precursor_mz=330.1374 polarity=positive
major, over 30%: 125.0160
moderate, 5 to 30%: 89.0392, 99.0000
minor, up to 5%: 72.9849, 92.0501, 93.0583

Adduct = [M+H]+
Formula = C18H20ClN3O
Fragments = 125.0160 C7H6Cl+; 89.0392 C7H5+
Diagnostic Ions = 125.0160 = chlorobenzyl
Groups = amide; tertiary amine; benzene ring; pyridine; piperazine; aryl chloride
Smiles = Cc1cnccc1C(=O)N1CCN(Cc2ccc(Cl)cc2)CC1
Instrument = Bruker timsTOF Pro 2
Collision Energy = 60 eV
Ccs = 186.4
